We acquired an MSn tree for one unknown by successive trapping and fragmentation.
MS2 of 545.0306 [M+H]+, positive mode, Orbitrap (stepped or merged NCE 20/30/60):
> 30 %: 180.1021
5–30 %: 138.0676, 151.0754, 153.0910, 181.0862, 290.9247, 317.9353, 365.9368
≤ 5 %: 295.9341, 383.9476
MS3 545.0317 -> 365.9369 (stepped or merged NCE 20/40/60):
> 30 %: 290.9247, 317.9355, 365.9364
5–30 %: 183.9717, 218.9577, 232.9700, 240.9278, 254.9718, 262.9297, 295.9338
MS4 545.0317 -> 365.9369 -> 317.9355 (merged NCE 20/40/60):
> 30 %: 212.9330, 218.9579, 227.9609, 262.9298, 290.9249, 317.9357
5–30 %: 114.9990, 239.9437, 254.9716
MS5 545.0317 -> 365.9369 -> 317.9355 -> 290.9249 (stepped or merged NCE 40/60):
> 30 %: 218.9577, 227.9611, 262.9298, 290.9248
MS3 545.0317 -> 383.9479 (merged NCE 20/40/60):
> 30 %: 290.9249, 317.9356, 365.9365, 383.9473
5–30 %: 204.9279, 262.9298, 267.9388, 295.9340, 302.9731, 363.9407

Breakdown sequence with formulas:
C23H18Cl2F3N2O4S+ -(C10H13NO2)-> C13H5Cl2F3NO2S+ -(CHFO)-> C12H4Cl2F2NOS+ -(CHN)-> C11H3Cl2F2OS+
FORMULA	C23H17Cl2F3N2O4S
SMILES	COc1cc2c(cc1OC)CN(C(=O)c1c(Sc3c(Cl)cccc3Cl)cc(C(F)(F)F)[nH]c1=O)C2
